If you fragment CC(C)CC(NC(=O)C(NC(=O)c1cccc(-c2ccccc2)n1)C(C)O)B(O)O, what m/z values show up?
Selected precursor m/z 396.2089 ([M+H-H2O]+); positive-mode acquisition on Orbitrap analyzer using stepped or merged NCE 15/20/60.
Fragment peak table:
41.0387 = 2 (C3H5+)
43.0543 = 2 (C3H7+)
71.0855 = 14 (C5H11+)
154.0651 = 19 (C11H8N+)
172.0758 = 100
173.0791 = 3
181.0762 = 7 (C12H9N2+)
200.0707 = 3
221.0953 = 2
264.1135 = 29 (C16H14N3O+)
360.1883 = 4 (C21H23BN3O2+)
378.1991 = 38 (C21H25BN3O3+)
